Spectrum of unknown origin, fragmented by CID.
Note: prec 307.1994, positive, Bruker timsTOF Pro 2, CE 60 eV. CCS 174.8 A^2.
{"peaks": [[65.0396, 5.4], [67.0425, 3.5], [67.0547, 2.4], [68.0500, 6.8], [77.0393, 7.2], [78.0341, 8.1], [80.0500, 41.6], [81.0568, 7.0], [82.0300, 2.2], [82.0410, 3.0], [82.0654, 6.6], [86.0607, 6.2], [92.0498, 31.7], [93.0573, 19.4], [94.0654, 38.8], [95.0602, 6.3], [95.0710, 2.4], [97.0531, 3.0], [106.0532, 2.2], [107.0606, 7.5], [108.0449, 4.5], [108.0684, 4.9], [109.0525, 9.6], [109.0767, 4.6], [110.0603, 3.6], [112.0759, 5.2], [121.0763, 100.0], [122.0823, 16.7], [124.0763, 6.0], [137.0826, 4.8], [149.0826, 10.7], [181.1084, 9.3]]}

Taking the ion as [M+H]+, the neutral mass is 307.1994 - 1.0073 = 306.1921 Da.
10 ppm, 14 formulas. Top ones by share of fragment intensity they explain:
C13H22N8O +1.5 ppm, 84%
C18H24F2N2 +4.5 ppm, 70%
C17H26N2O3 -7.2 ppm, 77%
Top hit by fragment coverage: C13H22N8O [+1.5 ppm, RDBE 7]
Peak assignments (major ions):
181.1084 C8H13N4O+, loss of C5H10N4
149.0826 C7H9N4+, loss of C6H14N4O
109.0525 C4H5N4+, loss of C9H18N4O
94.0654 C6H8N+, loss of C7H15N7O
93.0573 C6H7N+, loss of C7H16N7O
92.0498 C6H6N+, loss of C7H17N7O
80.0500 C5H6N+, loss of C8H17N7O
Observed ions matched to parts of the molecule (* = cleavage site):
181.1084 *CN1CC(OC)C(c2c[nH]nn2)C1
149.0826 *CN1CC(*)C(c2c[nH]nn2)C1
Note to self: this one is n1nc(CN2CC(OC)C(c3c[nH]nn3)C2)n(C(C)(C)C)n1, C13H22N8O.
